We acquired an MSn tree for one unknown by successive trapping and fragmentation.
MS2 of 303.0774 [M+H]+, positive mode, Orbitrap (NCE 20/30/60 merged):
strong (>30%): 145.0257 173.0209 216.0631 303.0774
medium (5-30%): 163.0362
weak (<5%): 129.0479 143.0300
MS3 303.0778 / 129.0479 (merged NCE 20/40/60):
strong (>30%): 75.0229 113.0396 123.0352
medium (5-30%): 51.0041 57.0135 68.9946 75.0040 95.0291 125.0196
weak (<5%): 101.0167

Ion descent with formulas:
C13H14F3N2OS+, minus C8H5F3O gives C5H9N2S+
FORMULA: C13H13F3N2OS
SMILES: c1(C(=O)N2CCN=C2SCC)ccc(C(F)(F)F)cc1
